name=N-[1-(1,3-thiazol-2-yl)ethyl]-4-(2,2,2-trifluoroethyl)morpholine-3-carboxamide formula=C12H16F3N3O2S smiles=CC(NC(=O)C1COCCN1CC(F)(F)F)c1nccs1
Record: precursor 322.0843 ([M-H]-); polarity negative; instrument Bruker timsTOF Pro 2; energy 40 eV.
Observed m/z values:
major (over 30%) | 83.9914 112.0225 126.0233 140.0392 166.0323 171.0569
moderate (5 to 30%) | 108.0448 121.0404 141.0083 141.0186 149.0182 169.0426 204.0215 217.0322 232.0551
